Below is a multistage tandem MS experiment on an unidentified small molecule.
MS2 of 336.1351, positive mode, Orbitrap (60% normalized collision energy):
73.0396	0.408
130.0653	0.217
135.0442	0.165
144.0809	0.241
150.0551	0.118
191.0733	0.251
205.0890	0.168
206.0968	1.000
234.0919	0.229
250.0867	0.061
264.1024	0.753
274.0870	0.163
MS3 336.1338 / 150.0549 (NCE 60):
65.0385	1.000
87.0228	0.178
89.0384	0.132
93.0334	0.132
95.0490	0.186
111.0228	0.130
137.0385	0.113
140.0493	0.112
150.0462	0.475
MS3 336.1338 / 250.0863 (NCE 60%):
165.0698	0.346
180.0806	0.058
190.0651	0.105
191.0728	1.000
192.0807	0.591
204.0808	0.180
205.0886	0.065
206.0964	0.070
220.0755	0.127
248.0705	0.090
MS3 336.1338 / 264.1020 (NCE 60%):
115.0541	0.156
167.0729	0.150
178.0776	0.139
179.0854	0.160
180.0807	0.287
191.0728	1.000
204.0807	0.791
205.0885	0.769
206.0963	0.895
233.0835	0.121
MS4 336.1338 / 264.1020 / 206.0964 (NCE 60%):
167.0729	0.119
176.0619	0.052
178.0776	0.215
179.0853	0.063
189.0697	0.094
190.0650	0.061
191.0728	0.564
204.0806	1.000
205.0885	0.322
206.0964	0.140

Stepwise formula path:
C19H18N3O3+, minus C11H10N2O gives C8H8NO2+
C19H18N3O3+, minus C3H6N2O gives C16H12NO2+
C19H18N3O3+, minus C2H4N2O gives C17H14NO2+, minus C2H2O2 gives C15H12N+
Q: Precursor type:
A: [M+H]+
Q: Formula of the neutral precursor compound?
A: C19H17N3O3
Q: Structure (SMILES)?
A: C1Oc2ccc(C3NC(C(N)=O)Cc4c3[nH]c3ccccc43)cc2O1
